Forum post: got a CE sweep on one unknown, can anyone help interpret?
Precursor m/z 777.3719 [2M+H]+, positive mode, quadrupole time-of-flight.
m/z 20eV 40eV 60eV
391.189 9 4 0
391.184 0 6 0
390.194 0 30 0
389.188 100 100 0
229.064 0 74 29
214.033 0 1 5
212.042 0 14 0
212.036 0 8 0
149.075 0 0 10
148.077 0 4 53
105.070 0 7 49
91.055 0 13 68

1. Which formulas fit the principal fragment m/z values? 229.064 C9H13N2O3S+; 148.077 C6H14NOS+; 105.070 C8H9+; 91.055 C7H7+
2. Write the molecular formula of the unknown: C21H28N2O3S
3. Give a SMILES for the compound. c1cccc(CC(CNS(=O)(=O)c2ccc(C)c(NC(C)=O)c2)C(C)C)c1
